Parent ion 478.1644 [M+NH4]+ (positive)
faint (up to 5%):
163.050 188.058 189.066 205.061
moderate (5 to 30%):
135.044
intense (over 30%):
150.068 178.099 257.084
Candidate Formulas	C22H24N2O7S (+0.3 ppm), C18H21ClN10OS (-0.7 ppm), C24H26Cl2N2O3 (-3.2 ppm), C27H21FO6 (-3.6 ppm), C16H26ClN8O2PS (-4.3 ppm); 168 CHNOPSFCl formulas within 5 ppm
Formula	C22H24N2O7S
Name	Apremilast
Smiles	CCOc1cc(C(CS(C)(=O)=O)N2C(=O)c3cccc(NC(C)=O)c3C2=O)ccc1OC
Instrument	Orbitrap ID-X
Collision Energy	NCE 15/20/60 merged
